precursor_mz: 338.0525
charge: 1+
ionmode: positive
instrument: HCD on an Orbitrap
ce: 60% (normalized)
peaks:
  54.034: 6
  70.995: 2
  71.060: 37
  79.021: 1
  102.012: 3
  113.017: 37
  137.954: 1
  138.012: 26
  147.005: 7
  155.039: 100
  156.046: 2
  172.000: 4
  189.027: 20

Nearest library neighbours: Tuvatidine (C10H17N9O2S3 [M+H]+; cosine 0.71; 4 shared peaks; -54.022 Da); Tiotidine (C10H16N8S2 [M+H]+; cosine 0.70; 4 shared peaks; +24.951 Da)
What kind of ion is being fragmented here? [M+H]+
Molecule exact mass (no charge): 337.0449
Proposed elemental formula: C8H15N7O2S3
Best-matching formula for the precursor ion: C8H16N7O2S3+
Fragment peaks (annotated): 189.027 C5H9N4S2+, 172.000 C5H6N3S2+, 155.039 C5H7N4S+, 138.012 C5H4N3S+, 113.017 C4H5N2S+, 71.060 C3H7N2+, 54.034 C3H4N+
So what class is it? Azoles / Thiazoles
Any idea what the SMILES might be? NC(N)=Nc1nc(CSCCC(N)=NS(N)(=O)=O)cs1
Name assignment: famotidine
